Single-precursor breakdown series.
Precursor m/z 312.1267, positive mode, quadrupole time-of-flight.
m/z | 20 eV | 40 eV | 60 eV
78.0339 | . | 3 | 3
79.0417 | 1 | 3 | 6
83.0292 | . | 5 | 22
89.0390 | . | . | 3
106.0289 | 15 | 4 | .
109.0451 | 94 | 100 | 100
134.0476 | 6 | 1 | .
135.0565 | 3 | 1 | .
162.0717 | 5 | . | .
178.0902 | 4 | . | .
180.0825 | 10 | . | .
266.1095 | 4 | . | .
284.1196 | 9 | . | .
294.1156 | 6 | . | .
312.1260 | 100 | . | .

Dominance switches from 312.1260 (C16H15FN5O+) to 109.0451 (C7H6F+) across the collision energy range.
How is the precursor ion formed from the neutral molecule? [M+H]+. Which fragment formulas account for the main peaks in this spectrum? 109.0451 C7H6F+; 106.0289 C6H4NO+. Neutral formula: C16H14FN5O. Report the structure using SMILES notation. Cc1c(NC(=O)c2cccnc2)nnn1Cc1ccccc1F.
